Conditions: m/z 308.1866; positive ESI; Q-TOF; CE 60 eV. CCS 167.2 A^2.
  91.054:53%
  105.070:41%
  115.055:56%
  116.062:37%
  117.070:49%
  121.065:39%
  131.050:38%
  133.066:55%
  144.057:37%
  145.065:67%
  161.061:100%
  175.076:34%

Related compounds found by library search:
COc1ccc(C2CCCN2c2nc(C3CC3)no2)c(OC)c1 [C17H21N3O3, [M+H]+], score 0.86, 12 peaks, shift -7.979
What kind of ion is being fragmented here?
[M+H]+
Possible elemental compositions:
C14H26FNO5 (-0.6 ppm), C17H25NO4 (+3.1 ppm), C15H27F2NOS (+3.8 ppm), C11H26N5O3P (+6.5 ppm), C10H22FN7O3 (+8.2 ppm); 15 CHNOPSFCl formulas within 10 ppm
What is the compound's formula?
C17H25NO4
Assign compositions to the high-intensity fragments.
161.061 C10H9O2+, 145.065 C10H9O+, 133.066 C9H9O+, 115.055 C9H7+, 91.054 C7H7+
Propose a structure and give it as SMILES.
COc1cc(CC2CN(C(=O)C(O)C(C)C)C2)cc(OC)c1
